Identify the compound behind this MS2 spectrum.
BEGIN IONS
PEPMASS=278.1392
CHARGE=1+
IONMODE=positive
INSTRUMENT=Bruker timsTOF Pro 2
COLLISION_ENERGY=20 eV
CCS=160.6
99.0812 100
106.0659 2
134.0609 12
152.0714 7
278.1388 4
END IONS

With [M+H]+ as the ion type, we get M = 278.1392 - 1.0073 = 277.1319.
Against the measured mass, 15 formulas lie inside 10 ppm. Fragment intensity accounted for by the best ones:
C8H19N7O2S -0.6 ppm, 90%
C15H19NO4 +1.9 ppm, 100%
C9H20N5O3P +5.6 ppm, 90%
C13H16FN5O -7.1 ppm, 94%
The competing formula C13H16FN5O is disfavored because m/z 152.0714, explained by C15H19NO4 as C8H10NO2+, is not a subformula ion of it.
Best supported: C15H19NO4, mass error +1.9 ppm, RDBE 7.
Top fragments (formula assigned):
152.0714 C8H10NO2+, loss of C7H10O2
134.0609 C8H8NO+, loss of C7H12O3
99.0812 C6H11O+, loss of C9H9NO3
Fragment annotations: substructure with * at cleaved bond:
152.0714 *Nc1ccccc1CC(=O)O
99.0812 *C1OC(C)CC1C
The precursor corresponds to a C15H19NO4 species with structure c1ccc(NC(=O)C2OC(C)CC2C)c(CC(=O)O)c1.
